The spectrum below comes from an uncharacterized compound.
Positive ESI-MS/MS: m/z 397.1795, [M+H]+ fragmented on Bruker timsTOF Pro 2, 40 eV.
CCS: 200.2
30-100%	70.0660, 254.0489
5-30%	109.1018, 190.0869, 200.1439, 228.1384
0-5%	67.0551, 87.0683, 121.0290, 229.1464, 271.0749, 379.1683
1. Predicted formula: C19H28N2O5S
2. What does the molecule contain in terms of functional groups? amide; sulfone; alcohol; benzene ring; piperidine
3. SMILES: CCCC1(O)CCN(C(=O)c2ccc(S(=O)(=O)CC(=O)N(C)C)cc2)CC1
4. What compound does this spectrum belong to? 2-[4-(4-hydroxy-4-propylpiperidine-1-carbonyl)benzenesulfonyl]-N,N-dimethylacetamide
